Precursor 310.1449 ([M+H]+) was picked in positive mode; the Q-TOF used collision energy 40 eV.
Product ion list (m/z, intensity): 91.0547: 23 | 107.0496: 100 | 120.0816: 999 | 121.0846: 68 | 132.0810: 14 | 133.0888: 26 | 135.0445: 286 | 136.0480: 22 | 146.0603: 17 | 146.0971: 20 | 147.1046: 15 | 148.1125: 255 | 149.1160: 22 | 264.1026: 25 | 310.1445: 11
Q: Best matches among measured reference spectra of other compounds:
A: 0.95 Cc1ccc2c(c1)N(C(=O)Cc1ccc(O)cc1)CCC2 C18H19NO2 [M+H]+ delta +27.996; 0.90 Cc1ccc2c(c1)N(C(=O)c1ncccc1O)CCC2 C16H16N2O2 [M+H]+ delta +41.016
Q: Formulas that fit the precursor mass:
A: C13H25Cl2N3O (+0.5 ppm), C19H19NO3 (+3.7 ppm), C13H21F2NO5 (-3.7 ppm), C11H23N3O5S (+5.8 ppm), C16H23NO3S (-7.2 ppm); 29 CHNOPSFCl formulas within 10 ppm
Q: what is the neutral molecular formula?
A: C19H19NO3
Q: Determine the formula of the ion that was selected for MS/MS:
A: C19H20NO3+
Q: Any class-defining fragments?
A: 91.0547 = benzyl/tropylium
Q: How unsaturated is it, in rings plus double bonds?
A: 11
Q: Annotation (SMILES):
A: Cc1ccc2c(c1)N(C(=O)Cc1ccc(C(=O)O)cc1)CCC2
